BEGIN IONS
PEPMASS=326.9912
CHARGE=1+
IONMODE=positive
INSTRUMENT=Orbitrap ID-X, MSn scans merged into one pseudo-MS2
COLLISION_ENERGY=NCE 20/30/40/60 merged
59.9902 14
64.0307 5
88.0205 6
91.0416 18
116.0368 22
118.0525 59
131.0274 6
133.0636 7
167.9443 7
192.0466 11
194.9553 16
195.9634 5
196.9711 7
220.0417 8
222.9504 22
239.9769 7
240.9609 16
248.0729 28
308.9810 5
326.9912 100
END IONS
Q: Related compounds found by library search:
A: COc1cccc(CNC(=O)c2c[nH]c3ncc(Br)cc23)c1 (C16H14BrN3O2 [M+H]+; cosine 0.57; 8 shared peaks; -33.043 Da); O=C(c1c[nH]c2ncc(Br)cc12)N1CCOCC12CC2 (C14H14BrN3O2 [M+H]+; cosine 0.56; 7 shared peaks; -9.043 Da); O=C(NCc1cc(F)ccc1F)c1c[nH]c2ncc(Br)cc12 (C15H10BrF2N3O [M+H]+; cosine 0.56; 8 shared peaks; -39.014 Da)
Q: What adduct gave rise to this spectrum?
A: [M+H]+
Q: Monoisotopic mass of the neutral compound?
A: 325.9837
Q: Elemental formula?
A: C11H11BrN4OS
Q: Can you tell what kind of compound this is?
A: Organosulfur compounds > Thioethers > Aryl thioethers
Q: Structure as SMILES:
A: CCSc1nc(=O)c(-c2cc(Br)ccc2N)n[nH]1
